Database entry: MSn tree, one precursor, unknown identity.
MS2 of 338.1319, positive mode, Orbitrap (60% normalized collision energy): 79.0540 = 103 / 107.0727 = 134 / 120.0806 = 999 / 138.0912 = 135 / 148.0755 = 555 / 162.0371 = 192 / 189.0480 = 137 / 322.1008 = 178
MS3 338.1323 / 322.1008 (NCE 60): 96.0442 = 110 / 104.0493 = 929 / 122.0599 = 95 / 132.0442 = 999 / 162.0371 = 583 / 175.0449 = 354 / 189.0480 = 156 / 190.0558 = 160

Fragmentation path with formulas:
C19H20N3OS+, minus CH4 gives C18H16N3OS+
Q: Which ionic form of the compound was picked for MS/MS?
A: [M+H]+
Q: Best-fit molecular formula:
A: C19H19N3OS
Q: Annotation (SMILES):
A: CN(C)c1cccc(C(=O)NCc2ccnc(-c3ccsc3)c2)c1
